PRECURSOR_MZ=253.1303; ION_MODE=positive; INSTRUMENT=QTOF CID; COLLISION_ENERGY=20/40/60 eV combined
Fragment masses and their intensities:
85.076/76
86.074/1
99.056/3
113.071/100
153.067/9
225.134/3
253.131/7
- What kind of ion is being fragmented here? [M+H]+
- Exact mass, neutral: 252.1222
- Ion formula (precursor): C11H17N4O3+
- Main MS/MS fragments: 225.134 C10H17N4O2+; 153.067 C7H9N2O2+; 113.071 C5H9N2O+; 85.076 C4H9N2+
- m/z 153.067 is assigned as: C7H9N2O2+
- Detected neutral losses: CO (carbon monoxide) to 225.134
- What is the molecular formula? C11H16N4O3
- Double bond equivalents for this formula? 6
- What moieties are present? amide; lactam; tertiary amine; piperazine
- Putative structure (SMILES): Cc1cc(NC(=O)CCN2CCNC(=O)C2)no1
